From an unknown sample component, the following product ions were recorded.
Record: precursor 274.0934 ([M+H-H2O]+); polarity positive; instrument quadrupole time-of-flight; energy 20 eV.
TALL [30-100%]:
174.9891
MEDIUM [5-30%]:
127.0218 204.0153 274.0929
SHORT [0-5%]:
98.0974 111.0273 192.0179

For [M+H-H2O]+ the neutral molecule weighs 274.0934 + 17.0033 = 291.0967.
Considering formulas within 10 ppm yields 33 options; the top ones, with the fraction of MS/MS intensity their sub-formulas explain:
C8H18FNO9 +0.4 ppm, 99%
C12H21NO3S2 +1.4 ppm, 99%
C11H17NO8 +4.4 ppm, 99%
Fragment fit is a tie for C12H21NO3S2 and C11H17NO8. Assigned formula C12H21NO3S2 (+1.4 ppm, RDBE 3).
Working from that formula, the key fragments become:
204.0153 C7H10NO2S2+, loss of C5H10
174.9891 C6H7O2S2+, loss of C6H13N
111.0273 C6H7S+, loss of C6H13NO2S
98.0974 C6H12N+, loss of C6H8O2S2
The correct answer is N-(2-hydroxy-3-methylpentyl)-4,5-dimethylthiophene-2-sulfonamide, C12H21NO3S2, SMILES C(NS(=O)(=O)c1cc(C)c(C)s1)C(O)C(C)CC.
Some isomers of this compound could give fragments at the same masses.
